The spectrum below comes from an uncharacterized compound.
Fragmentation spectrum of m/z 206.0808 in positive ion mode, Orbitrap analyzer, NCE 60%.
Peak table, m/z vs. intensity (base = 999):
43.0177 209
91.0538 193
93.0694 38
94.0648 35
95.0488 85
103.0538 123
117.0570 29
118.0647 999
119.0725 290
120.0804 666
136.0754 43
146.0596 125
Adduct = [M+H]+
Neutral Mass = 205.0739
Precursor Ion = C11H12NO3+
Fragments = 120.0804 C8H10N+, 119.0725 C8H9N+, 118.0647 C8H8N+, 91.0538 C7H7+, 43.0177 C2H3O+
Diagnostic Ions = 91.0538 = benzyl/tropylium
Formula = C11H11NO3
Rdbe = 7
Smiles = CC(=O)N1CCc2cc(C(=O)O)ccc21
